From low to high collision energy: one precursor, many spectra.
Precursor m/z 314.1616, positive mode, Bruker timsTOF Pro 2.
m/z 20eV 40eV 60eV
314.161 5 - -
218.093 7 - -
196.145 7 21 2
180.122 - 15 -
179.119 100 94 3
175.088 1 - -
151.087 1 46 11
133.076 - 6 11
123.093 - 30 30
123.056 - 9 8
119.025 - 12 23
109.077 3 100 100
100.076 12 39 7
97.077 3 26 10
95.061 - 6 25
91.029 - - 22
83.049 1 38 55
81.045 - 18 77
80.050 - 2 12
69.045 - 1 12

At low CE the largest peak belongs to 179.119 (C10H15N2O+); by high CE, 109.077 (C6H9N2+) is largest.
- Adduct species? [M+H]+
- Formula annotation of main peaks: 196.145 C10H18N3O+; 179.119 C10H15N2O+; 151.087 C8H11N2O+; 133.076 C8H9N2+; 123.093 C7H11N2+; 119.025 C6H3N2O+; 109.077 C6H9N2+; 100.076 C5H10NO+
- Predicted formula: C16H19N5O2
- Please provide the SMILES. C1CCOC(c2cnn(CC)c2)C1NC(=O)c1cc(C#N)c[nH]1
- Structure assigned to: 4-cyano-N-[(2R,3S)-2-(1-ethyl-1H-pyrazol-4-yl)oxan-3-yl]-1H-pyrrole-2-carboxamide
